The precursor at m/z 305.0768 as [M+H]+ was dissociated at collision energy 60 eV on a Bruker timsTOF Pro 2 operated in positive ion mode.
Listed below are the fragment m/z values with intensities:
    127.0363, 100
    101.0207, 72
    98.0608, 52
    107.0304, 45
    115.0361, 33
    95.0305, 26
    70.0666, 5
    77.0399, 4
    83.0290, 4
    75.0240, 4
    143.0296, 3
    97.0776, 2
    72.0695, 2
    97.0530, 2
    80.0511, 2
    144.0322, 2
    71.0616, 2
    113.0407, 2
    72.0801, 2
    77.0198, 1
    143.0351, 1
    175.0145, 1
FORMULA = C12H14F2N2O3S
SMILES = Cc1cc(F)c(S(=O)(=O)NC2CC(=O)N(C)C2)cc1F
NAME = 2,5-difluoro-4-methyl-N-(1-methyl-5-oxopyrrolidin-3-yl)benzene-1-sulfonamide
